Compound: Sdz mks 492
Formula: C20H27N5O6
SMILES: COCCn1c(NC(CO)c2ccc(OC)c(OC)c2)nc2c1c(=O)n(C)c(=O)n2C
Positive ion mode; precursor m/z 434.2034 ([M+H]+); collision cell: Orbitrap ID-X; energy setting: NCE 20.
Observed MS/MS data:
#m/e | rel_int | label
296.1357 | 3 | C12H18N5O4+
254.1250 | 15 | C10H16N5O3+
181.0860 | 100 | C10H13O3+
149.0598 | 13 | C9H9O2+
121.0649 | 2 | C8H9O+
83.0491 | 2 | 
